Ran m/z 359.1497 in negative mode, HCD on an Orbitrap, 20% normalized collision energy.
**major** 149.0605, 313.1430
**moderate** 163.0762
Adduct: [M+HCOO]-
Candidate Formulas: C19H22O4 (-1.0 ppm), C11H26N2O6S (+1.1 ppm), C12H28ClN2O3P (-3.5 ppm); 20 CHNOPSFCl formulas within 5 ppm
Formula: C19H22O4
Fragments: 313.1430 C19H21O4-; 163.0762 C10H11O2-; 149.0605 C9H9O2-
Neutral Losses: CH2O2 (formic acid from the adduct) to 313.1430
Np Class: Shikimates and Phenylpropanoids / Diarylheptanoids
Groups: ketone; phenol; alcohol; benzene ring
Name: Platyphyllonol
Smiles: O=C(CCc1ccc(O)cc1)CC(O)CCc1ccc(O)cc1
Reported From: Alnus japonica, Curcuma kwangsiensis, Curcuma comosa, Betula platyphylla and 2 more
